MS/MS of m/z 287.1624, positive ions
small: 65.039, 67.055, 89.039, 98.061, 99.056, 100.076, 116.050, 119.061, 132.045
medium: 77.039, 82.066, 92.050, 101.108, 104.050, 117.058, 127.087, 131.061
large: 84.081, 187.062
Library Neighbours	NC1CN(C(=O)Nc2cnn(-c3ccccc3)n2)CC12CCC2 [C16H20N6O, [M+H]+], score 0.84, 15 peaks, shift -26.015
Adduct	[M+H]+
Neutral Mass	286.1542
Candidate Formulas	C13H22F4O2 (-1.6 ppm), C14H18N6O (+3.2 ppm), C13H23ClN4O (-3.2 ppm), C16H24F2S (-5.4 ppm), C9H18F4N6 (+7.7 ppm); 19 CHNOPSFCl formulas within 10 ppm
Formula	C14H18N6O
Smiles	CC1C(N)CCN1C(=O)Nc1cnn(-c2ccccc2)n1
Instrument	Bruker timsTOF Pro 2
Collision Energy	40 eV
Ccs	171.5
